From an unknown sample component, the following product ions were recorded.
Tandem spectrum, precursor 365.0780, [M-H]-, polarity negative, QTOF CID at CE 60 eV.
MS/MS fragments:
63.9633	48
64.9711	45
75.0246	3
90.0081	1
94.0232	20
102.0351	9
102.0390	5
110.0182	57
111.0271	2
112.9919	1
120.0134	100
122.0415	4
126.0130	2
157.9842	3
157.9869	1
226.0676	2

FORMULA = C17H16F2N2O3S
SMILES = O=C(NCc1ccc(F)cc1)c1ccc(F)c(S(=O)(=O)N2CCC2)c1
